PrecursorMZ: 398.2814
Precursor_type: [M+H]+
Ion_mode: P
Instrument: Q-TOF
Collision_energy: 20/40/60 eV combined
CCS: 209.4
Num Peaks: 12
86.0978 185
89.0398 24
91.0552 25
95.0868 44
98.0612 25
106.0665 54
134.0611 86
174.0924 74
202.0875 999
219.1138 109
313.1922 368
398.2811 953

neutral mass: 397.2729
formula: C24H35N3O2
precursor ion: C24H36N3O2+
fragments: 313.1922 C19H25N2O2+; 219.1138 C12H15N2O2+; 202.0875 C12H12NO2+; 174.0924 C11H12NO+; 134.0611 C8H8NO+; 106.0665 C7H8N+; 95.0868 C7H11+; 86.0978 C5H12N+
groups: amide; lactam; tertiary amine; benzene ring; piperidine
smiles: C1CCCC(CNC(=O)c2ccc(CN3CCCC3=O)cc2)(N2CCCCC2)C1
